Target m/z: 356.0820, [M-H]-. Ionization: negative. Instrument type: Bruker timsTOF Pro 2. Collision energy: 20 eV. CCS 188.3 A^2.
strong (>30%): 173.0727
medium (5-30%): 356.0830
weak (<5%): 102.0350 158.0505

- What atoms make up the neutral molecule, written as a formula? C18H16ClN3O3
- Resolved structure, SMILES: COc1ccc(NC(=O)Cc2nn(C)c(=O)c3ccccc23)cc1Cl
- Name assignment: N-(3-chloro-4-methoxyphenyl)-2-(3-methyl-4-oxo-3,4-dihydrophthalazin-1-yl)acetamide
